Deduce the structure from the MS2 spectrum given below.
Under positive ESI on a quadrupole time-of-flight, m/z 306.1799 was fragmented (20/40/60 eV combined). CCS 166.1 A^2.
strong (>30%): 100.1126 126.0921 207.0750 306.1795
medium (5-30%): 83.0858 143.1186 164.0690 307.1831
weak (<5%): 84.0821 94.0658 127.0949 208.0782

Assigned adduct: [M+H]+. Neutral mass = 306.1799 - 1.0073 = 305.1726 Da.
Formula: C14H22F3N3O, +3.7 ppm, RDBE 4 (one of 16 candidates at 10 ppm).
Fragment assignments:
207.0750 C8H10F3N2O+, loss of C6H13N
164.0690 C7H9F3N+, loss of C7H14N2O
143.1186 C7H15N2O+, loss of C7H8F3N
126.0921 C7H12NO+, loss of C7H11F3N2
100.1126 C6H14N+, loss of C8H9F3N2O
84.0821 C5H10N+, loss of C9H13F3N2O; tetrahydropyridinium (piperidine type)
83.0858 C6H11+, loss of C8H12F3N3O
Annotation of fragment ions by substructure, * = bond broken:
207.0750 *C(=O)NCC12CNCC1(C(F)(F)F)C2
164.0690 *CC12CNCC1(C(F)(F)F)C2
143.1186 *NC(=O)N1CCC(C)CC1
126.0921 *C(=O)N1CCC(C)CC1
Pretty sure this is rac-4-methyl-N-{[(1R,5S)-5-(trifluoromethyl)-3-azabicyclo[3.1.0]hexan-1-yl]methyl}piperidine-1-carboxamide, C14H22F3N3O, SMILES CC1CCN(C(=O)NCC23CNCC2(C(F)(F)F)C3)CC1.
